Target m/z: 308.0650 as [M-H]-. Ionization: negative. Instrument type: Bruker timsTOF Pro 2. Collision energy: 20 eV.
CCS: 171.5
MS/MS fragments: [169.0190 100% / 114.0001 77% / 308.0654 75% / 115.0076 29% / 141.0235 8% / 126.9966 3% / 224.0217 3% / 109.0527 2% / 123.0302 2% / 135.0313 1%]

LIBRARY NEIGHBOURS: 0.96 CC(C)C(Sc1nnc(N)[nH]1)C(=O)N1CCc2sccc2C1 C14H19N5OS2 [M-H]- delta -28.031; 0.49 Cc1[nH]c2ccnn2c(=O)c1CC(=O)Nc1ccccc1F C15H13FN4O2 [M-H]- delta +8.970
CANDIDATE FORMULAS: C12H15N5OS2 (+1.5 ppm), C10H16ClN3O6 (-1.6 ppm), C9H19ClF2NO4P (+4.7 ppm), C14H13F2N3OS (-8.0 ppm); 57 CHNOPSFCl formulas within 10 ppm
FORMULA: C12H15N5OS2
PRECURSOR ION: C12H14N5OS2-
FRAGMENTS: 169.0190 C5H5N4OS-; 141.0235 C4H5N4S-; 115.0076 C2H3N4S-; 114.0001 C4H4NOS-
SMILES: CC(Sc1nnc(N)[nH]1)C(=O)N1CCc2sccc2C1
